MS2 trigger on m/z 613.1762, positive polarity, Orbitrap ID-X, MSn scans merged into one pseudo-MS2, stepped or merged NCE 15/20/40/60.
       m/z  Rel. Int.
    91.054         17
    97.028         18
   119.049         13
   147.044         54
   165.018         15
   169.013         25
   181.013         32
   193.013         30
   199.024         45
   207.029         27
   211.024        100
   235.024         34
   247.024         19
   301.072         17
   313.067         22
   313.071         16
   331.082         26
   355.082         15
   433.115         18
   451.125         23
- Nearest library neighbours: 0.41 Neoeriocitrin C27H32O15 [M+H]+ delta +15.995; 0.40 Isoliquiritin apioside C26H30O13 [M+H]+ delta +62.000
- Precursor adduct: [M+H]+
- What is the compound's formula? C27H32O16
- Which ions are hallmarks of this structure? 91.054 = benzyl/tropylium
- Unsaturation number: 12
- Metabolite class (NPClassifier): Shikimates and Phenylpropanoids; Flavonoids
- SMILES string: O=C1C(=C(O)C=Cc2ccc(O)cc2)C(O)=C(C2OC(CO)C(O)C(O)C2O)C(=O)C1(O)C1OC(CO)C(O)C(O)C1O
- Record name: Hydroxysafflor Yellow A
- What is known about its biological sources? Carthamus tinctorius
